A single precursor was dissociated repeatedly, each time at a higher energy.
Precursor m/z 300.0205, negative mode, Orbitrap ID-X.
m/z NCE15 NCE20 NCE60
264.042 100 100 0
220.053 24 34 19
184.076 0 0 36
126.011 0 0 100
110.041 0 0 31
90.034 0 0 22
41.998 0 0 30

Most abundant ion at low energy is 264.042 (C13H11ClNO3-); at high energy it is 126.011 (C6H5ClN-).
- Ion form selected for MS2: [M+Cl]-
- Which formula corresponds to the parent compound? C13H12ClNO3
- Annotation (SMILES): C1C=CCC1C(=O)Nc1ccc(C(=O)O)c(Cl)c1
